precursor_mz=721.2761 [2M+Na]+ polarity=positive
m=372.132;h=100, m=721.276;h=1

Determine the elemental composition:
C20H19N3O3
Assign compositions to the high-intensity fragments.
372.132 C20H19N3NaO3+
Which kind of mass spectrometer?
Bruker timsTOF Pro 2
Which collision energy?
20 eV
CCS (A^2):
263.1
